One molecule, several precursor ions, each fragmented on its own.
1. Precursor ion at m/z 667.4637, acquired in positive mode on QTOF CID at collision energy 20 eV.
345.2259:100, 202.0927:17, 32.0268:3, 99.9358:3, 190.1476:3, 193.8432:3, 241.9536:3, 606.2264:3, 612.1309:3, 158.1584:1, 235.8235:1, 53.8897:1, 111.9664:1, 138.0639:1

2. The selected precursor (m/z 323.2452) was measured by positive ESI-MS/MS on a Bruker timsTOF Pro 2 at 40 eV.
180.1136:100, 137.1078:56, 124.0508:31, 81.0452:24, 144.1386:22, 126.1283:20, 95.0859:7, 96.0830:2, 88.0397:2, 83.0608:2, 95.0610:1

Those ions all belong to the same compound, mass 322.2372 from 667.4637 as [2M+Na]+; 322.2379 from 323.2452 as [M+H]+.
Formula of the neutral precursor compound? C17H30N4O2. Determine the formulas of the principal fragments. from the [2M+Na]+ precursor, 345.2259 C17H30N4NaO2+. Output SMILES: CC(C)Cn1ccnc1CNC(=O)N(C)CC1CCCCC1O.
